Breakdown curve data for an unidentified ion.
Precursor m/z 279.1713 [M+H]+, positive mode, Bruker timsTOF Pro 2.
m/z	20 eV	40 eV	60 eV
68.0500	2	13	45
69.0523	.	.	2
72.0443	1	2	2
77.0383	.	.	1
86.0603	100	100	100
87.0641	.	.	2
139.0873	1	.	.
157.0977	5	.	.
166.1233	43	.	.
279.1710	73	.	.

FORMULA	C15H22N2O3
SMILES	Cc1cccc(C)c1OCCNC(=O)C1CC(O)CN1
NAME	N-[2-(2,6-dimethylphenoxy)ethyl]-4-hydroxypyrrolidine-2-carboxamide
